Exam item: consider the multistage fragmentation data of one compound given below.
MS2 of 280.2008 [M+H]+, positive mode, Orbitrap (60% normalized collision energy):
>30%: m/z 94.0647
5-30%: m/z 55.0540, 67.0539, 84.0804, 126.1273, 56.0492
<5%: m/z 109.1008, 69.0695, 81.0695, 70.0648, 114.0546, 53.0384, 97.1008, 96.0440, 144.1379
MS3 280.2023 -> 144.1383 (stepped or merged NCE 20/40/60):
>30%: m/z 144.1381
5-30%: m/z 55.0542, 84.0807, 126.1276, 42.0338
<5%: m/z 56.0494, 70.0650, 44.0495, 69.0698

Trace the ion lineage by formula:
C15H26N3O2+ -(C7H8N2O)-> C8H18NO+
{"formula": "C15H25N3O2", "smiles": "Cn1cccc1CNC(=O)N1CCC(CC)(CO)CC1"}
